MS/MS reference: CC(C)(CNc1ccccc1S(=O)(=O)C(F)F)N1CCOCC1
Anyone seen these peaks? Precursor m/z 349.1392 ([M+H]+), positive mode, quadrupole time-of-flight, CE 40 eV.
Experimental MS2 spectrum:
| m/z | rel. int. | ion |
|---|---|---|
| 132.081 | 100 |  |
| 147.105 | 93 | C10H13N+ |
| 262.072 | 67 | C11H14F2NO2S+ |
| 142.123 | 53 | C8H16NO+ |
| 152.017 | 30 |  |
| 146.097 | 27 |  |
| 88.077 | 20 | C4H10NO+ |
| 104.050 | 18 |  |
| 194.064 | 15 | C10H12NOS+ |
| 176.053 | 12 |  |
| 193.056 | 9 |  |
| 140.017 | 7 | C6H6NOS+ |
| 119.074 | 7 |  |
| 124.022 | 7 |  |
| 86.061 | 5 | C4H8NO+ |
| 136.022 | 4 |  |
